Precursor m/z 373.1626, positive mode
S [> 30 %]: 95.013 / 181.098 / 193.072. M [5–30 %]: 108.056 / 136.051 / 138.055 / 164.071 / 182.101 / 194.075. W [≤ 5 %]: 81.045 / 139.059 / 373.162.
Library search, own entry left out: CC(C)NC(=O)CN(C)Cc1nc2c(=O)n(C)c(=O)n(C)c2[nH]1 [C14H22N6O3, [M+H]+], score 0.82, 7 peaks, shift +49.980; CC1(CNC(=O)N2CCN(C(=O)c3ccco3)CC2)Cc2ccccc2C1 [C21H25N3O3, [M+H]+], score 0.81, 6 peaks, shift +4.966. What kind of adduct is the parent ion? [M+H]+. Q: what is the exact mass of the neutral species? 372.1546. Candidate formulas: C17H20N6O4 (+1.9 ppm), C19H26F2O3S (-4.7 ppm), C12H26F2N6OS2 (-6.5 ppm); 88 CHNOPSFCl formulas within 10 ppm. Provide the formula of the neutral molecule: C17H20N6O4. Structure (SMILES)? C1CN(C(=O)c2ccco2)CCN1Cc1nc2c([nH]1)c(=O)n(C)c(=O)n2C. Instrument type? Bruker timsTOF Pro 2. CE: stepped 20/40/60 eV. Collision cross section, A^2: 182.2.
